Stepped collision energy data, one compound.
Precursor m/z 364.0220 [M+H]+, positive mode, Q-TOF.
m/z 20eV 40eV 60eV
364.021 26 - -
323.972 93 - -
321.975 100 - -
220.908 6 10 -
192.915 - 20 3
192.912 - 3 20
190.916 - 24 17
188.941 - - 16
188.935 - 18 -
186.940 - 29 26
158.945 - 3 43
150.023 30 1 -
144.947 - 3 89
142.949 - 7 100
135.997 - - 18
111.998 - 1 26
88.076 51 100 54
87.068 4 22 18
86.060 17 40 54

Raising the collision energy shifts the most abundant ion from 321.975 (C10H13BrNO4S+) to 142.949 (C5H4Br+).
Annotate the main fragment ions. 321.975 C10H13BrNO4S+; 190.916 C5H4BrOS+; 150.023 C4H8NO3S+; 142.949 C5H4Br+; 88.076 C4H10NO+; 87.068 C4H9NO+; 86.060 C4H8NO+. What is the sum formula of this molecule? C13H18BrNO4S. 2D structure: CCCOc1ccc(Br)cc1S(=O)(=O)N1CCOCC1.
